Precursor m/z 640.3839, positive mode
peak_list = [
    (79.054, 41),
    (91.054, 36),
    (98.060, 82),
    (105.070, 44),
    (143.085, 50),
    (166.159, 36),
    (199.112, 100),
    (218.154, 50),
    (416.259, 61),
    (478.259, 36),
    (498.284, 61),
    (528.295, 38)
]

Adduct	[M+H]+
Formula	C37H53NO8
Class	Phenylpropanoids and polyketides > Macrolides and analogues > Milbemycins
Name	Moxidectin
Smiles	CON=C1CC2(CC3CC(CC=C(C)CC(C)C=CC=C4COC5C(O)C(C)=CC(C(=O)O3)C45O)O2)OC(C(C)=CC(C)C)C1C
Instrument	Orbitrap ID-X
Collision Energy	NCE 15/20/60 merged
